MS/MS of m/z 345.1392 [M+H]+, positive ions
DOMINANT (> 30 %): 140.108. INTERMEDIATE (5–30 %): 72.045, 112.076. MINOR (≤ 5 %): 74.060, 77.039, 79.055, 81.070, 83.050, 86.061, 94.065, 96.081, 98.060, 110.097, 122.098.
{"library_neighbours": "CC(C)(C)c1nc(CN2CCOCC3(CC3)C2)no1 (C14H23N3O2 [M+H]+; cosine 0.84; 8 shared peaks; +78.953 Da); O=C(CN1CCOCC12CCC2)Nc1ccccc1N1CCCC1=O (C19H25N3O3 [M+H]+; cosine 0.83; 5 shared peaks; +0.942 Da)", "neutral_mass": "344.1307", "formula": "C17H20N4O2S", "rdbe": "10", "smiles": "O=C(Nc1ccccc1)c1nnc(CN2CCOCC23CCC3)s1", "instrument": "Bruker timsTOF Pro 2", "collision_energy": "60 eV", "ccs": "189.1"}
